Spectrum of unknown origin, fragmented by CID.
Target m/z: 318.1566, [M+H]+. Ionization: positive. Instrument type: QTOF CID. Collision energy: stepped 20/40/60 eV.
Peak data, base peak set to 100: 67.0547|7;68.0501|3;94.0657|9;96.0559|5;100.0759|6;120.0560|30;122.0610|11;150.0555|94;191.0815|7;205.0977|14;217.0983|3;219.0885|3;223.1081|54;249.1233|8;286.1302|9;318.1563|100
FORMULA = C15H19N5O3
SMILES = COC1CC(c2ncn[nH]2)N(C(=O)c2coc(CC3CC3)n2)C1
